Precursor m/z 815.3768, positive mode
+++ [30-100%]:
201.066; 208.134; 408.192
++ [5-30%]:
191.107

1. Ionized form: [2M+H]+
2. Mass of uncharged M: 407.1845
3. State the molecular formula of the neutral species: C23H25N3O4
4. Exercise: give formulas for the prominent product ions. 408.192 C23H26N3O4+, 208.134 C12H18NO2+, 201.066 C11H9N2O2+, 191.107 C12H15O2+
5. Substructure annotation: amide, methoxy, benzene ring, pyrrolidine, pyrimidine
6. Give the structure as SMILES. COc1ccc(C2CCCN2C(=O)CCc2nc(=O)c3ccccc3[nH]2)cc1OC
7. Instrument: Bruker timsTOF Pro 2
8. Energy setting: stepped 20/40/60 eV
9. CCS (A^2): 270.6
